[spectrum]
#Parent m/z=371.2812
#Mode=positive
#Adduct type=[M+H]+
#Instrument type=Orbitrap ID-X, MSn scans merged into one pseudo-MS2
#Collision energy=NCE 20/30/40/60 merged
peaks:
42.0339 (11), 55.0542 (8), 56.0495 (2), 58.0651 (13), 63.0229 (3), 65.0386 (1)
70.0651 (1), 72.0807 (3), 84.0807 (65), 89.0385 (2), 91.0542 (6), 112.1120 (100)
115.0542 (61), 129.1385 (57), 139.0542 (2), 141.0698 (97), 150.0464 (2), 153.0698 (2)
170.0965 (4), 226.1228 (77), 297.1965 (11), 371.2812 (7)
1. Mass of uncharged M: 370.2733
2. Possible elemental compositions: C14H36ClFN8 (+1.0 ppm), C19H35FN4O2 (-1.3 ppm), C22H34N4O (+1.8 ppm), C12H32F2N10O (+2.9 ppm), C21H39ClN2O (-3.2 ppm); 9 CHNOPSFCl formulas within 5 ppm
3. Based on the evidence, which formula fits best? C22H34N4O
4. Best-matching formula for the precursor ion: C22H35N4O+
5. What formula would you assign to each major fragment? 226.1228 C15H16NO+; 141.0698 C11H9+; 129.1385 C7H17N2+; 112.1120 C7H14N+; 84.0807 C5H10N+
6. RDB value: 8
7. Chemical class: Naphthalenes
8. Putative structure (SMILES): NCCCNCCCCNCCCNC(=O)Cc1cccc2ccccc12
9. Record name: Naspm
